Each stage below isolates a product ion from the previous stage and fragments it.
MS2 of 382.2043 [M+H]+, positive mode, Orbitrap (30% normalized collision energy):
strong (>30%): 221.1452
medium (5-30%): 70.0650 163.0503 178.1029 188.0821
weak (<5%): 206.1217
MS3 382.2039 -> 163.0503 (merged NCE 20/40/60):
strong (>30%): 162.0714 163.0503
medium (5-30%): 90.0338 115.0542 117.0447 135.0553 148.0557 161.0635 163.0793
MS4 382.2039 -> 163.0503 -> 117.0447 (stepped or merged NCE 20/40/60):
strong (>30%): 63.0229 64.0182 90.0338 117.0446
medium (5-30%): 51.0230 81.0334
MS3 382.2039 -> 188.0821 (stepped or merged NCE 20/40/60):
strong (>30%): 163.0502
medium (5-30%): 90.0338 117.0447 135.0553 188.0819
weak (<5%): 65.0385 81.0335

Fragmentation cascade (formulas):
C21H25FN5O+ -(C11H15FN2)-> C10H10N3O+
Top-ranked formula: C21H24FN5O. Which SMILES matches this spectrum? CC(NC(=O)c1cn2ccccc2n1)c1cc(F)ccc1N1CCN(C)CC1.
